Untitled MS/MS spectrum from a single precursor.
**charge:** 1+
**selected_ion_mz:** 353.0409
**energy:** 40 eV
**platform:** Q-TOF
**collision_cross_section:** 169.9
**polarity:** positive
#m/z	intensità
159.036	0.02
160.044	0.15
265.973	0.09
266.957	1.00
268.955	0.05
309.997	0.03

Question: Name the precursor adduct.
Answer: [M+H]+
Question: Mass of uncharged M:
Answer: 352.0335
Question: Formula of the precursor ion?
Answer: C14H15BrFN4O+
Question: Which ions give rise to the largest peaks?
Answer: 266.957 C10H5BrFN2O+, 265.973 C10H6BrFN3+, 160.044 C9H5FN2+
Question: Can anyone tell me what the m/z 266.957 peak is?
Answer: C10H5BrFN2O+
Question: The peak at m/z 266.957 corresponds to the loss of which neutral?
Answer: C4H10N2
Question: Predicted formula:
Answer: C14H14BrFN4O
Question: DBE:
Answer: 9
Question: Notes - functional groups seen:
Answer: amide; secondary amine; benzene ring; piperazine; pyrazole; aryl fluoride; aryl bromide
Question: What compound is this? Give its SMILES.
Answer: O=C(c1nn(-c2ccc(F)cc2)cc1Br)N1CCNCC1
Question: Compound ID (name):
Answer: 1-[4-bromo-1-(4-fluorophenyl)-1H-pyrazole-3-carbonyl]piperazine
